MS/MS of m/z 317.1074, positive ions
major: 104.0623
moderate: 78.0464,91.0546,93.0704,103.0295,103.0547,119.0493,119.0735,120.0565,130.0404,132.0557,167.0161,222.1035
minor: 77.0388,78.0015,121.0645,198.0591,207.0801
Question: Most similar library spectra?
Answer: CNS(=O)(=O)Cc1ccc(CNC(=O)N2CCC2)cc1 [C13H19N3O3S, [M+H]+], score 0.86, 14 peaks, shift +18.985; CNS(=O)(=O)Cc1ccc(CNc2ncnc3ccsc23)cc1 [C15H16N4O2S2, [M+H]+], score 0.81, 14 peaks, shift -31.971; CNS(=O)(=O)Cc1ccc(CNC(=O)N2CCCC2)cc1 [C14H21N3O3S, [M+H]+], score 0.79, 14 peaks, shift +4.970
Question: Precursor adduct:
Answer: [M+H]+
Question: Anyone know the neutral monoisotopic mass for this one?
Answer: 316.0994
Question: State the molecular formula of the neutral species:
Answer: C15H16N4O2S
Question: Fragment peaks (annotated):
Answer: 222.1035 C14H12N3+, 167.0161 C8H7O2S+, 120.0565 C6H6N3+, 119.0735 C8H9N+, 104.0623 C8H8+, 103.0547 C8H7+, 103.0295 C6H3N2+, 91.0546 C7H7+
Question: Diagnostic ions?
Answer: 91.0546 = benzyl/tropylium
Question: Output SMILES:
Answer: CNS(=O)(=O)Cc1ccc(CNc2ccc(C#N)cn2)cc1
Question: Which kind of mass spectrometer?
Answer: Bruker timsTOF Pro 2
Question: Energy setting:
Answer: 40 eV
Question: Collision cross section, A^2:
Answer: 170.6
